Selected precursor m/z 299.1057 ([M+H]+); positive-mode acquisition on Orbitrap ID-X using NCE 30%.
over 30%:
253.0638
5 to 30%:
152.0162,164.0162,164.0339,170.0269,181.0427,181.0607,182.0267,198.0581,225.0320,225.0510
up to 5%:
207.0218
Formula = C13H18N2O4S
Smiles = c1(C(=O)OCC)c(N)sc2c1CCN(C(=O)OCC)C2
